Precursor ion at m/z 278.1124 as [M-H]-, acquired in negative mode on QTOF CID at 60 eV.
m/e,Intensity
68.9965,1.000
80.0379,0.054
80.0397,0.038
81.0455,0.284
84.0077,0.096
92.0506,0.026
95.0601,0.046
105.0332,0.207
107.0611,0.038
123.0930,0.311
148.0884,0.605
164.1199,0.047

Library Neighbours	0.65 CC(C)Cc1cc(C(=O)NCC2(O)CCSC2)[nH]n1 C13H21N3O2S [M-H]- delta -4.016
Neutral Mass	279.1195
Formula	C11H16F3N3O2
Fragments	164.1199 C9H14N3-, 148.0884 C8H10N3-, 123.0930 C7H11N2-, 107.0611 C6H7N2-, 81.0455 C4H5N2-, 80.0379 C4H4N2-, 68.9965 CF3-
Smiles	CC(C)Cc1cc(C(=O)NCC(O)C(F)(F)F)[nH]n1
Name	3-(2-methylpropyl)-N-(3,3,3-trifluoro-2-hydroxypropyl)-1H-pyrazole-5-carboxamide
